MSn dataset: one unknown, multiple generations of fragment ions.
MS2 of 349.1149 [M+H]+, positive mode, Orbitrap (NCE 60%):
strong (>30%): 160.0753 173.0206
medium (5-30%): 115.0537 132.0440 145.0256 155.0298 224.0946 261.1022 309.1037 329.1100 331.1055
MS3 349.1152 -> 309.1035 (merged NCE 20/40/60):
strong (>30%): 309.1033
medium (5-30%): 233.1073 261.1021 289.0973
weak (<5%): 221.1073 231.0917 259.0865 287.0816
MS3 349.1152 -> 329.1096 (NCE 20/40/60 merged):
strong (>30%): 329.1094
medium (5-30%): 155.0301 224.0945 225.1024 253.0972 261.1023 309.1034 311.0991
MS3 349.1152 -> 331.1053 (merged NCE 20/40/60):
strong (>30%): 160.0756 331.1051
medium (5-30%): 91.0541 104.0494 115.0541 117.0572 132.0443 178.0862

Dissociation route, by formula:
C18H16F3N2O2+ -(F2H2)-> C18H14FN2O2+
C18H16F3N2O2+ -(FH)-> C18H15F2N2O2+
C18H16F3N2O2+ -(H2O)-> C18H14F3N2O+
- Which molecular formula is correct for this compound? C18H15F3N2O2
- Inferred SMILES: O=C(Nc1cccc(N2CCCC2=O)c1)c1ccc(C(F)(F)F)cc1
